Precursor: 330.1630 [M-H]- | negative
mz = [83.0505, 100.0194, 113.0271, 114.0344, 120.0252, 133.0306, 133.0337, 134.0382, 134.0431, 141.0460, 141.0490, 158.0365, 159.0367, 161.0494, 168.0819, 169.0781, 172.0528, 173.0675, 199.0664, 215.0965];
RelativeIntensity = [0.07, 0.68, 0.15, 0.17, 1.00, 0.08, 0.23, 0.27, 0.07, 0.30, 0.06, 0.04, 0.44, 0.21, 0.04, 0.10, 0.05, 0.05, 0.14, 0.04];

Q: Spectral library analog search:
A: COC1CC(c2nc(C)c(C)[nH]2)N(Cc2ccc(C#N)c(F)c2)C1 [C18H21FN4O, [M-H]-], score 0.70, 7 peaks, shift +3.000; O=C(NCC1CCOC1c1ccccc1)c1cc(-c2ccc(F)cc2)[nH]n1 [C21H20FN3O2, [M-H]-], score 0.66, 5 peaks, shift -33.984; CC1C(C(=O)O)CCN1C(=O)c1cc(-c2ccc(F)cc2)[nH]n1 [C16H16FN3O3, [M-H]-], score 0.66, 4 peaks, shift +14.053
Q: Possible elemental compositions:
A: C12H28Cl2FN5 (-0.9 ppm), C18H22FN3O2 (+2.0 ppm), C10H27ClFN7S (-5.6 ppm), C16H30NO2PS (-9.7 ppm); 35 CHNOPSFCl formulas within 10 ppm
Q: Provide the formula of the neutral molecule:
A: C18H22FN3O2
Q: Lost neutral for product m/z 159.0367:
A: C9H17NO2
Q: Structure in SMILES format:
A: N#Cc1cc(CN2CCC(C(O)C(=O)NC3CC3)CC2)ccc1F
Q: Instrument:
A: Bruker timsTOF Pro 2
Q: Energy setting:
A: 60 eV
Q: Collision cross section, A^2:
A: 187.8
